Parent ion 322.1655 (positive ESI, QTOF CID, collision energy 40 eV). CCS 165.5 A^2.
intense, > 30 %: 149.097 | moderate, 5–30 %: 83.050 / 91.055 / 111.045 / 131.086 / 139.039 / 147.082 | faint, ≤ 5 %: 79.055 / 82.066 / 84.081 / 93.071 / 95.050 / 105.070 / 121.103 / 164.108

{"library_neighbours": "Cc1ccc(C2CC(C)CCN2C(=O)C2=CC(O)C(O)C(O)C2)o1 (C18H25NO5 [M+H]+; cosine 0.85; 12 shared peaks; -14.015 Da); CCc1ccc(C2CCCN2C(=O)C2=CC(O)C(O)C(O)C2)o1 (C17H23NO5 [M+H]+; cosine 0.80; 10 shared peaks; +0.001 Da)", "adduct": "[M+H]+", "candidate_formulas": "C17H23NO5 (+1.9 ppm), C11H24N5O4P (+5.1 ppm), C12H21F2N5O3 (-9.4 ppm), C15H22F3NO3 (+9.5 ppm); 26 CHNOPSFCl formulas within 10 ppm", "formula": "C17H23NO5", "diagnostic_ions": "84.081 = tetrahydropyridinium (piperidine type)", "smiles": "Cc1ccc(C2CCCCN2C(=O)C2=CC(O)C(O)C(O)C2)o1", "name": "(1R,2S,3R)-5-[2-(5-methylfuran-2-yl)piperidine-1-carbonyl]cyclohex-4-ene-1,2,3-triol"}
